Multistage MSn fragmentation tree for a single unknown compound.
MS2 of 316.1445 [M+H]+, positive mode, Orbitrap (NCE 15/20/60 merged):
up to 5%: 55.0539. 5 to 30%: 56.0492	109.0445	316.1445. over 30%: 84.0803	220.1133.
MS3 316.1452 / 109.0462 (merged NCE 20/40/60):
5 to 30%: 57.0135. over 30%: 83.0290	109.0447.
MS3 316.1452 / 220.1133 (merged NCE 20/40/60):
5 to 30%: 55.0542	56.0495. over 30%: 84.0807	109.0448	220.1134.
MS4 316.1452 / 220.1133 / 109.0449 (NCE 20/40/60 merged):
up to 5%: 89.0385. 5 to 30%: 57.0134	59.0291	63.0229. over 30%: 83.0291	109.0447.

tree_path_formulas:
C17H19FN3O2+, minus C4H4N2O gives C13H15FNO+, minus C6H9NO gives C7H6F+
Q: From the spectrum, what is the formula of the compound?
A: C17H18FN3O2
Q: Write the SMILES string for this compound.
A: n1ccncc1OC1CCCN(C(=O)Cc2ccc(F)cc2)C1
